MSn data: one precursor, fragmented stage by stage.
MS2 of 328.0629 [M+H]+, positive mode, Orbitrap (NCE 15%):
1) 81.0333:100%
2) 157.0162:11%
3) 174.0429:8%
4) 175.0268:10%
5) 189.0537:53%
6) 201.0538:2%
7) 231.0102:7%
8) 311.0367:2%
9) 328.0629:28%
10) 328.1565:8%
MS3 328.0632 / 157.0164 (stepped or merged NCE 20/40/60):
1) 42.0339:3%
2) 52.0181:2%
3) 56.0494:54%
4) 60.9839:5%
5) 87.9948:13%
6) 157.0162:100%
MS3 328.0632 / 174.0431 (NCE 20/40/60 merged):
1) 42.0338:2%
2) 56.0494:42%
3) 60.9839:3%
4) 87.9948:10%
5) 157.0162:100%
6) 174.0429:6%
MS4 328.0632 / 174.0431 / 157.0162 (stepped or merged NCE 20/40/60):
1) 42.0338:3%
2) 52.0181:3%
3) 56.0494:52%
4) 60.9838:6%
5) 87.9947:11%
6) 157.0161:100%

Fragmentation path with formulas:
C12H15ClN5O2S+, minus C6H9N3OS gives C6H6ClN2O+
C12H15ClN5O2S+, minus C6H6N2OS gives C6H9ClN3O+, minus H3N gives C6H6ClN2O+
{"formula": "C12H14ClN5O2S", "smiles": "Cc1c(Cl)c(C(=O)NNC(=S)NCc2ccco2)nn1C"}
